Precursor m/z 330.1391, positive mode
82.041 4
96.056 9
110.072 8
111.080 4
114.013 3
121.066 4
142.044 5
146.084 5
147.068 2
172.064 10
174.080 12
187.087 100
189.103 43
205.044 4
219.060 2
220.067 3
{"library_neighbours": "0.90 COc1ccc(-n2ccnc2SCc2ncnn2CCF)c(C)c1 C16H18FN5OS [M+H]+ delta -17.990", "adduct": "[M+H]+", "neutral_mass": "329.1310", "formula": "C16H19N5OS", "fragments": "189.103 C11H13N2O+; 187.087 C11H11N2O+; 142.044 C5H8N3S+; 110.072 C5H8N3+; 96.056 C4H6N3+", "groups": "methoxy, thioether, benzene ring, imidazole", "smiles": "CCn1ncnc1CSc1nccn1-c1ccc(OC)cc1C", "instrument": "Bruker timsTOF Pro 2", "collision_energy": "40 eV", "ccs": "177.9"}
